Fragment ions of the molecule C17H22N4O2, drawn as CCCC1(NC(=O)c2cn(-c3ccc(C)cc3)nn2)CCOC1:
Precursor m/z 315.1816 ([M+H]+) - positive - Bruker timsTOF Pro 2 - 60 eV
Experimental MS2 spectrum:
Peak m/z: 117.058 130.066 103.055 91.055 158.061 77.039 105.071 132.081 142.053 132.069 90.047 89.039 104.050 157.077 120.082 116.049 106.066 128.050 79.055 83.086
Int.: 100.0 79.4 47.0 37.0 29.8 21.0 15.1 14.3 9.5 9.3 8.1 5.1 4.7 4.0 3.6 3.0 2.9 2.8 2.8 2.6
annotation: - - - [C7H7+] - [C6H5+] - - [C9H6N2+] - [C7H6+] [C7H5+] - - [C8H10N+] - [C7H8N+] - [C6H7+] [C6H11+]
Collision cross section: 179.8
